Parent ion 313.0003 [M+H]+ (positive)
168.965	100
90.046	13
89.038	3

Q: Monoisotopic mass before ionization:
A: 311.9932
Q: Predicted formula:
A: C12H13BrN2OS
Q: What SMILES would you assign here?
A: CC(=O)N1CCN=C1SCc1ccc(Br)cc1
Q: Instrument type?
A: Orbitrap ID-X
Q: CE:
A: 60% (normalized)
